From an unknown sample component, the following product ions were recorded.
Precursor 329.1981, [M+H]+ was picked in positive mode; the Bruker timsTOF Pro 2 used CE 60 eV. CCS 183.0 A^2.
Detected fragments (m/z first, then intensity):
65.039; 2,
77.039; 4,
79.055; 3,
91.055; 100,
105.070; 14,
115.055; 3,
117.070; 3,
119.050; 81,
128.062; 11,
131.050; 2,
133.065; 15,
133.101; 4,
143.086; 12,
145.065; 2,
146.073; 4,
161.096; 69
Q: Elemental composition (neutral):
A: C18H24N4O2
Q: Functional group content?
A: alcohol, tertiary amine, benzene ring, pyrrolidine
Q: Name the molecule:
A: 1-[(2,2-dimethyl-2,3-dihydro-1-benzofuran-5-yl)methyl]-3-[(1H-1,2,3-triazol-1-yl)methyl]pyrrolidin-3-ol
Q: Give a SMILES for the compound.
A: CC1(C)Cc2cc(CN3CCC(O)(Cn4ccnn4)C3)ccc2O1
